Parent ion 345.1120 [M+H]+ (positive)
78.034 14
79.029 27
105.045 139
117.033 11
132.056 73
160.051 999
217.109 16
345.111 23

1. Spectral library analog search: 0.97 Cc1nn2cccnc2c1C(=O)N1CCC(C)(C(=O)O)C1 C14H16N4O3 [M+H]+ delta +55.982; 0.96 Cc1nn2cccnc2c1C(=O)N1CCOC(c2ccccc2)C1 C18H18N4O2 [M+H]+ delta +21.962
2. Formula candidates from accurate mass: C9H19Cl2FN8O (+1.3 ppm), C17H17ClN4O2 (+2.1 ppm), C11H24N2O6S2 (-8.3 ppm), C17H22ClFO2S (+9.9 ppm); 92 CHNOPSFCl formulas within 10 ppm
3. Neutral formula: C17H17ClN4O2
4. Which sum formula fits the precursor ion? C17H18ClN4O2+
5. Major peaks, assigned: 160.051 C8H6N3O+; 132.056 C7H6N3+
6. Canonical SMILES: Cc1nn2cccnc2c1C(=O)NCC(C)Oc1ccc(Cl)cc1
7. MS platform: Bruker timsTOF Pro 2
8. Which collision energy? stepped 20/40/60 eV
9. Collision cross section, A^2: 182.2
